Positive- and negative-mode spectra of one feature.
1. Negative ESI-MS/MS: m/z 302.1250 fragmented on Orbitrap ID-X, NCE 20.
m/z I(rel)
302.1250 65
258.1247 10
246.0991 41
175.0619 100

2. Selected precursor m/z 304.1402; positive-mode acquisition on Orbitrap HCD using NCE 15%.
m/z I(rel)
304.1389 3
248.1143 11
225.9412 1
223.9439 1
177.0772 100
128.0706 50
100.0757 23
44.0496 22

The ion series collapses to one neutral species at 303.1323 from 302.1250 as [M-H]-; 303.1329 from 304.1402 as [M+H]+.
1. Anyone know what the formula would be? C14H17N5O3
2. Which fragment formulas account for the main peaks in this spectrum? from the [M+H]+ precursor, 248.1143 C11H14N5O2+; 177.0772 C8H9N4O+; 128.0706 C6H10NO2+; 100.0757 C5H10NO+; 44.0496 C2H6N+
3. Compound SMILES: CCC(=O)NC(C)C(=O)Nc1cccc(-c2n[nH]c(=O)[nH]2)c1
